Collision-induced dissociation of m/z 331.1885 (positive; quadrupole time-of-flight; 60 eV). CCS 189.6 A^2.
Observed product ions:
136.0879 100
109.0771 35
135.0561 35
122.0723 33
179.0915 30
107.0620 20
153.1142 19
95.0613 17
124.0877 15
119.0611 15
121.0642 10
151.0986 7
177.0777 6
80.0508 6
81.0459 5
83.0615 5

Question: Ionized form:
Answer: [M+H]+
Question: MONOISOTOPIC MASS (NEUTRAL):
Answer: 330.1804
Question: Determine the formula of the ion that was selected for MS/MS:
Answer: C16H23N6O2+
Question: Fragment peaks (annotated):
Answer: 153.1142 C7H13N4+, 136.0879 C7H10N3+, 135.0561 C7H7N2O+, 124.0877 C6H10N3+, 122.0723 C6H8N3+, 109.0771 C6H9N2+, 107.0620 C6H7N2+, 95.0613 C5H7N2+
Question: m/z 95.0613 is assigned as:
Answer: C5H7N2+
Question: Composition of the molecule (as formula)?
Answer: C16H22N6O2
Question: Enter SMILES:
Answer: CC1Cc2c(C(=O)NCc3cnc(N(C)C)nc3)n[nH]c2C(C)O1
